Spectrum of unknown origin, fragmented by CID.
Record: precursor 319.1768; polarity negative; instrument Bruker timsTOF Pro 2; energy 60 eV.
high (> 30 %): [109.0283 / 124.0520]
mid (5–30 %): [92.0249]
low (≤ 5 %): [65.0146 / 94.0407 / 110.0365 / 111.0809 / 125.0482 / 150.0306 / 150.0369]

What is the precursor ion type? [M-H]-. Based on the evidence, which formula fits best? C16H24N4O3. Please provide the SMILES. COc1nccc(NC(=O)N2CCOC(C3CCCCC3)C2)n1.
